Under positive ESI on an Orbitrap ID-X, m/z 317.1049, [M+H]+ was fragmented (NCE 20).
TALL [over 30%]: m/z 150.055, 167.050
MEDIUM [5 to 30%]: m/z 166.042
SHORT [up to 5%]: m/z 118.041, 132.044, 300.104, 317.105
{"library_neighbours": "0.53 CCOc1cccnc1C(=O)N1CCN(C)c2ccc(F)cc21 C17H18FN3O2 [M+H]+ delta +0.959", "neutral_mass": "316.0979", "candidate_formulas": "C17H17ClN2O2 (-0.7 ppm), C8H19ClFN6O2P (-1.1 ppm), C14H20O6S (-1.4 ppm), C13H15F3N4S (+2.1 ppm), C12H14F2N4O4 (-2.2 ppm); 27 CHNOPSFCl formulas within 5 ppm", "formula": "C17H17ClN2O2", "precursor_ion": "C17H18ClN2O2+", "fragments": "166.042 C9H9ClN+; 150.055 C8H8NO2+", "smiles": "O=C(NO)c1ccc(CN2CCCc3cc(Cl)ccc32)cc1"}
